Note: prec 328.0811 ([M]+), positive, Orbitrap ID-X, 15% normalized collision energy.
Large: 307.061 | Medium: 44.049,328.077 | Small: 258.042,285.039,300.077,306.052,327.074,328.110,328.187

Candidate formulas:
C16H16N4S2 (0.0 ppm), C12H13FN4O6 (-0.8 ppm), C16H8N8O (-1.4 ppm); 39 CHNOPSFCl formulas within 5 ppm
Identify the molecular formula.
C16H16N4S2
Major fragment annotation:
44.049 C2H6N+
Assigned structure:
CN1CCc2c(sc3nc(=S)[nH]c(Nc4ccccc4)c23)C1
